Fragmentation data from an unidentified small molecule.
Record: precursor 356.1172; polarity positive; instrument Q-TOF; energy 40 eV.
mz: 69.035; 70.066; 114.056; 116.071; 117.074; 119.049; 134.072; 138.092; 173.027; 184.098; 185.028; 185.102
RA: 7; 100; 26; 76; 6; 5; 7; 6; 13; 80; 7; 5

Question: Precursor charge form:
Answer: [M+H]+
Question: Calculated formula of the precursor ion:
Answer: C16H22NO6S+
Question: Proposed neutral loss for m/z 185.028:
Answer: C8H13NO3
Question: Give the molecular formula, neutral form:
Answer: C16H21NO6S
Question: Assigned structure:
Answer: CS(=O)(=O)c1ccc(OCCCC(=O)N2CCCC2C(=O)O)cc1
